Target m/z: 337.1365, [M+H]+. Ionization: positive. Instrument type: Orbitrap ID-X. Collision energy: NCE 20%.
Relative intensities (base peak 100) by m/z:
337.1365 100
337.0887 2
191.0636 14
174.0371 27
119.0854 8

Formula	C20H20N2OS
Fragments	191.0636 C10H11N2S+; 174.0371 C10H8NS+; 119.0854 C9H11+
Smiles	CCC(C(=O)NCc1cccnc1-c1ccsc1)c1ccccc1
